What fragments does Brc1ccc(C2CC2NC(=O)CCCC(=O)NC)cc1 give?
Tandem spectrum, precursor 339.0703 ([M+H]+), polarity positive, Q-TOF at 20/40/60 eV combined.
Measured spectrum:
# TALL [over 30%]
100.076 [C5H10NO+]; 116.062 [C9H8+]; 128.071 [C6H10NO2+]
# MEDIUM [5 to 30%]
115.054 [C9H7+]; 194.981 [C9H8Br+]; 308.028 [C14H15BrNO2+]
